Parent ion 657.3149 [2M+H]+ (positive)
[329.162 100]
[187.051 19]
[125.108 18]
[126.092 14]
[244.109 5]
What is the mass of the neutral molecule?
328.1535
Neutral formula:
C17H20N4O3
Which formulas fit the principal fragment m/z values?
329.162 C17H21N4O3+; 244.109 C13H14N3O2+; 187.051 C10H7N2O2+; 126.092 C7H12NO+; 125.108 C7H13N2+
Annotation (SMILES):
Cc1nc2cc(C(=O)NC(C)CN3CCCC3=O)ccc2c(=O)[nH]1
Instrument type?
Bruker timsTOF Pro 2
CE:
stepped 20/40/60 eV
Collision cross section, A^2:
240.8
